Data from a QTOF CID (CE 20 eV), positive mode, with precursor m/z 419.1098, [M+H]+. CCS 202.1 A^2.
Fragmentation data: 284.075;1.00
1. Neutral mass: 418.1021
2. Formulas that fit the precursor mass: C19H22Cl2F2N2O2 (-0.3 ppm), C14H21F3N2O7S (+0.9 ppm), C13H19F4N4O5P (-0.9 ppm), C20H22N2O4S2 (+1.0 ppm), C20H25ClF2OS2 (+5.2 ppm); 252 CHNOPSFCl formulas within 10 ppm
3. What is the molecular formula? C20H22N2O4S2
4. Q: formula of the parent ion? C20H23N2O4S2+
5. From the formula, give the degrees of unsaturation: 11
6. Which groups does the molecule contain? amide, sulfone, benzene ring, thiophene
7. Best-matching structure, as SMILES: O=C(Nc1sc2c(c1C(=O)NC1CCS(=O)(=O)C1)CCCC2)c1ccccc1
8. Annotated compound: 2-benzamido-N-(1,1-dioxo-1lambda6-thiolan-3-yl)-4,5,6,7-tetrahydro-1-benzothiophene-3-carboxamide
